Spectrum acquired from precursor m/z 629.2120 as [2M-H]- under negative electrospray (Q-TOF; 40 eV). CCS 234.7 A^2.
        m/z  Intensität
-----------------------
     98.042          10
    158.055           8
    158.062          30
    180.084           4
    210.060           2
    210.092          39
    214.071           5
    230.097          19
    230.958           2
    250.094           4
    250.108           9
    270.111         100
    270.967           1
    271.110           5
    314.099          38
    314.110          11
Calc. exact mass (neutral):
315.1082
Molecular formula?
C15H16F3NO3
Deduced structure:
CCc1ccccc1C(=O)N1CCC(C(=O)O)(C(F)(F)F)C1
Best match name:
1-(2-ethylbenzoyl)-3-(trifluoromethyl)pyrrolidine-3-carboxylic acid
